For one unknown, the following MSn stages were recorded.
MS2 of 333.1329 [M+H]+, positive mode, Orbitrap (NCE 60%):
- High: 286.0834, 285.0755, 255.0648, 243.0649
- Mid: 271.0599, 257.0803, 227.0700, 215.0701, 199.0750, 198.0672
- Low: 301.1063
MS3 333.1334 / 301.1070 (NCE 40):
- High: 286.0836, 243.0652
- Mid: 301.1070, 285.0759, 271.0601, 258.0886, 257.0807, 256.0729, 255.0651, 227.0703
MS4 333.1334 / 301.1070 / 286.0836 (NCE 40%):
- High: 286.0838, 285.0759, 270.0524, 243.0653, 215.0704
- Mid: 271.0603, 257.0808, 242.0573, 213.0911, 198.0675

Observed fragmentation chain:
C18H21O6+, minus CH4O gives C17H17O5+, minus CH3 gives C16H14O5+
Composition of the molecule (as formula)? C18H20O6
Structural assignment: COC(=O)c1ccc(OC)c(-c2c(OC)cc(OC)cc2OC)c1
Can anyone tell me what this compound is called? methyl 2',4',6,6'-tetramethoxy[1,1'-biphenyl]-3-carboxylate
